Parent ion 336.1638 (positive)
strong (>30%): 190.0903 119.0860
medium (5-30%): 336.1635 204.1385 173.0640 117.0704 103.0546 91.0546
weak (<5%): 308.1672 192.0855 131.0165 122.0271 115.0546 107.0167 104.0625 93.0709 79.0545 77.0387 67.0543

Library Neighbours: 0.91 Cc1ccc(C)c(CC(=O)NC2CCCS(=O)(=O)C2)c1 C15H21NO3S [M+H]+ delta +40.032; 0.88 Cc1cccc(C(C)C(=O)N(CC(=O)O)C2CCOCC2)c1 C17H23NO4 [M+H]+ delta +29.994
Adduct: [M+H]+
Formula: C18H25NO3S
Fragments: 204.1385 C13H18NO+, 190.0903 C8H16NO2S+, 173.0640 C8H13O2S+, 119.0860 C9H11+, 117.0704 C9H9+, 104.0625 C8H8+, 103.0546 C8H7+, 91.0546 C7H7+
Diagnostic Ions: 91.0546 = benzyl/tropylium, 77.0387 = phenyl
Groups: amide; sulfone; benzene ring
Smiles: CCc1ccccc1CC(=O)N1CCCS(=O)(=O)CC1C1CC1
Instrument: Bruker timsTOF Pro 2
Collision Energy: 20/40/60 eV combined
Ccs: 176.9
